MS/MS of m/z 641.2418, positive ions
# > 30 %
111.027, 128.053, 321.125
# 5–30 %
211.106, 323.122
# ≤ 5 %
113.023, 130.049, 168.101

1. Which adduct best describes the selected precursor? [2M+H]+
2. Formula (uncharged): C14H19F3N2OS
3. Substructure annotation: urea; thiophene; trifluoromethyl
4. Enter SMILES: C1(C(F)(F)F)CCC(NC(=O)NCCc2cccs2)CC1
5. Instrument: Bruker timsTOF Pro 2
6. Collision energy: stepped 20/40/60 eV
7. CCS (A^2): 251.1
